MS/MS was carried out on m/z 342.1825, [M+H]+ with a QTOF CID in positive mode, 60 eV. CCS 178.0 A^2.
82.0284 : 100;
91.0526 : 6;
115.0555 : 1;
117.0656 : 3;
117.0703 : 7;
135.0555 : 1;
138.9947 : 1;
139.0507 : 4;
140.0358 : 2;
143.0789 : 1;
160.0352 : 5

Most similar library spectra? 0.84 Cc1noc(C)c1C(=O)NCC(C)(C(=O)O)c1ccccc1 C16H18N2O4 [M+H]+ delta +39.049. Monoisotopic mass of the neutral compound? 341.1739. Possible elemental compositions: C19H23N3O3 (+3.8 ppm), C12H20FN9O2 (+8.3 ppm), C13H28FN3O4S (-9.5 ppm); 40 CHNOPSFCl formulas within 10 ppm. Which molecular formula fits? C19H23N3O3. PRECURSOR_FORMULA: C19H24N3O3+. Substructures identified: amide; benzene ring; piperidine; pyrimidine. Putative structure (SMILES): Cn1c(=O)ccn(CC(=O)N2CCCCC2Cc2ccccc2)c1=O.
